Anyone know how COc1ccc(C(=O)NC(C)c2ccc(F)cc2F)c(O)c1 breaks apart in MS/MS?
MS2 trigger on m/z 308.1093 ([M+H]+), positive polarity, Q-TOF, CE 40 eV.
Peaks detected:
strong (>30%): 121.046 141.052 [C8H7F2+] 151.040 [C8H7O3+]
medium (5-30%): 101.039 125.061 168.067 [C8H10NO3+]
weak (<5%): 95.050
Ion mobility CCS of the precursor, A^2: 169.7
